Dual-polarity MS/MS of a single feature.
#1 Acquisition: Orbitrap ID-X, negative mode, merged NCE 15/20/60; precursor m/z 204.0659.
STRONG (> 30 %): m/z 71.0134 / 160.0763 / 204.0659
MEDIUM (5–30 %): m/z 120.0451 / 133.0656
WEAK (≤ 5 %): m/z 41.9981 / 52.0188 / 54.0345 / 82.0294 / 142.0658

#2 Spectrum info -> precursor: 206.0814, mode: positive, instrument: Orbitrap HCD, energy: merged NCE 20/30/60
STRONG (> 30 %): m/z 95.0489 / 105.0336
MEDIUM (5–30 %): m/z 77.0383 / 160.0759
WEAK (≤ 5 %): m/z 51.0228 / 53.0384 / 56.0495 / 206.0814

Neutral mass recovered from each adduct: 205.0732 from 204.0659 as [M-H]-, 205.0741 from 206.0814 as [M+H]+.
formula	C11H11NO3
fragments	from the [M-H]- precursor, 160.0763 C10H10NO-, 142.0658 C10H8N-, 133.0656 C9H9O-, 120.0451 C7H6NO-, 71.0134 C3H3O2-
smiles	O=C(O)C1CCN1C(=O)c1ccccc1
